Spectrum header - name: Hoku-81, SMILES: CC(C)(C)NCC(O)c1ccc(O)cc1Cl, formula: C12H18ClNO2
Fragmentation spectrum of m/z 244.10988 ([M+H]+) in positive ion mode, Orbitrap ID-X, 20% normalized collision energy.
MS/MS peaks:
244.11034 92
226.09985 95
170.03688 999
134.06015 34
57.06990 28
